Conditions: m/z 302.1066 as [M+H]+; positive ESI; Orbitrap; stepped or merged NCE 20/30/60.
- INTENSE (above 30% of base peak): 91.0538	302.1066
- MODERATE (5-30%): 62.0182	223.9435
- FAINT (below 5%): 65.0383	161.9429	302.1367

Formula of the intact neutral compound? C14H15N5OS
Give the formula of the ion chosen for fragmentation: C14H16N5OS+
Enter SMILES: Nc1ncn(Cc2ccccc2)c2nc(SCCO)nc1-2
